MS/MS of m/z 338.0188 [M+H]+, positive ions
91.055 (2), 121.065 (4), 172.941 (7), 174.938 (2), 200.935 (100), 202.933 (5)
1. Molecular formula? C15H13BrFNO2
2. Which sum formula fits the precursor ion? C15H14BrFNO2+
3. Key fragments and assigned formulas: 200.935 C7H3BrFO+, 172.941 C6H3BrF+, 121.065 C8H9O+
4. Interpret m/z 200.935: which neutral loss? C8H11NO
5. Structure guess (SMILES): O=C(Nc1ccc(CCO)cc1)c1c(F)cccc1Br
6. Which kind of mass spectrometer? Bruker timsTOF Pro 2
7. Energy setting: 40 eV
8. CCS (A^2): 168.1
